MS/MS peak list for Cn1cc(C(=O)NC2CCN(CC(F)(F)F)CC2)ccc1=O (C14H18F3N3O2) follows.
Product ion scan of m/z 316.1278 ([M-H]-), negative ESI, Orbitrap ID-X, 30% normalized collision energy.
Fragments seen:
strong (>30%): 108.0450 [C6H6NO-] 296.1212 [C14H16F2N3O2-] 316.1274 [C14H17F3N3O2-]
medium (5-30%): 41.9981 [CNO-] 276.1147 [C14H15FN3O2-]
weak (<5%): 126.0554 256.1085 [C14H14N3O2-]
